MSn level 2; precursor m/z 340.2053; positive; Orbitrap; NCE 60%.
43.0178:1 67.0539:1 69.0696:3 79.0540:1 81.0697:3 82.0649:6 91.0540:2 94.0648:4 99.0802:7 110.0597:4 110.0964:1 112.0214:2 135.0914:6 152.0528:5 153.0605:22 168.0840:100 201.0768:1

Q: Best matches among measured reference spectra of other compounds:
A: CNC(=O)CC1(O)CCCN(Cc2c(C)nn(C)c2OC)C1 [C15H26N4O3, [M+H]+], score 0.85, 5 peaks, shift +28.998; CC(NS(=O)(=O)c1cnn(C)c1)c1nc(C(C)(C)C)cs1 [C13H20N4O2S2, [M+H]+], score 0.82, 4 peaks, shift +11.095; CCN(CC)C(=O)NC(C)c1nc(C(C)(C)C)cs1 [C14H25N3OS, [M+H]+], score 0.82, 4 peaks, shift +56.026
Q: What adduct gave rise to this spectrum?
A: [M+H]+
Q: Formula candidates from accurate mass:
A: C17H29N3O2S (-0.1 ppm), C25H25N (-2.0 ppm), C14H27F2N3O4 (+3.1 ppm), C10H26FN9OS (+4.5 ppm); 15 CHNOPSFCl formulas within 5 ppm
Q: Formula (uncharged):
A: C17H29N3O2S
Q: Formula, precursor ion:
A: C17H30N3O2S+
Q: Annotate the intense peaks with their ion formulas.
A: 168.0840 C9H14NS+; 153.0605 C8H11NS+; 99.0802 C6H11O+
Q: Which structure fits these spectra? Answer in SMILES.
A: CC(NC(=O)N(C)CC1CCOCC1)c1nc(C(C)(C)C)cs1
